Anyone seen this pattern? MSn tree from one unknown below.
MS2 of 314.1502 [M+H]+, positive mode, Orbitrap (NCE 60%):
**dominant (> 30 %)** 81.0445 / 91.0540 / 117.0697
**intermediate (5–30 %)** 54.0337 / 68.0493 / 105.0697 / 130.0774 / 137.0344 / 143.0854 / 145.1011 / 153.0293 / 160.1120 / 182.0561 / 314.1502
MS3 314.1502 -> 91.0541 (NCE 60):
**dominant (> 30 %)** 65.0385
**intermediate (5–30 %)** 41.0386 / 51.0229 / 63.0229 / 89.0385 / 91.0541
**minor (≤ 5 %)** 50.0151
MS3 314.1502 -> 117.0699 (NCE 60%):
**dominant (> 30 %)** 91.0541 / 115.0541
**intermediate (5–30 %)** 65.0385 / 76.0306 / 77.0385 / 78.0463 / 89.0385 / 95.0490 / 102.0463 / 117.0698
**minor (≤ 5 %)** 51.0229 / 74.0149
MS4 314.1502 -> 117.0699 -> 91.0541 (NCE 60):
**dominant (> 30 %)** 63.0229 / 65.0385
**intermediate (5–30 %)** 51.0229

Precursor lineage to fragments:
C17H20N3O3+ -(C10H13N3O3)-> C7H7+
C17H20N3O3+ -(C8H11N3O3)-> C9H9+ -(C2H2)-> C7H7+
Deduce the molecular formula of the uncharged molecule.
C17H19N3O3
Which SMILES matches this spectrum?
Cn1nc(C(=O)O)cc1C(=O)N1CCC(Cc2ccccc2)C1
